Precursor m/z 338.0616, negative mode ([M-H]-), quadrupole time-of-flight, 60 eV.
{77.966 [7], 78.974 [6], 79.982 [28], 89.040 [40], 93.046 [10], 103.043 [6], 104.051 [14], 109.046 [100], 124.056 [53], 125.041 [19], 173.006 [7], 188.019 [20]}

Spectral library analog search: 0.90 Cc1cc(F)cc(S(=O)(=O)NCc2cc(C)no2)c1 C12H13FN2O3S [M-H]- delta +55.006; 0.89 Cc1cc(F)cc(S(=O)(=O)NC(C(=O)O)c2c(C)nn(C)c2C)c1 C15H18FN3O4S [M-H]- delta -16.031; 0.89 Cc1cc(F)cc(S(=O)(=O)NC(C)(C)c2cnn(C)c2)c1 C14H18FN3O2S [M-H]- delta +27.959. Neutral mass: 339.0689. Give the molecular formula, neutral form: C14H14FN3O4S. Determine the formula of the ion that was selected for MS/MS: C14H13FN3O4S-. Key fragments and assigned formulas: 188.019 C7H7FNO2S-; 109.046 C7H6F-; 93.046 C5H5N2-; 89.040 C7H5-; 79.982 H2NO2S-; 78.974 HNO2S-; 77.966 NO2S-. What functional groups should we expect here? carboxylic acid, sulfonamide, benzene ring, pyrazole, aryl fluoride. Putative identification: 3-[1-(3-fluoro-4-methylbenzenesulfonyl)azetidin-3-yl]-1H-pyrazole-5-carboxylic acid. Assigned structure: Cc1ccc(S(=O)(=O)N2CC(c3cc(C(=O)O)[nH]n3)C2)cc1F.
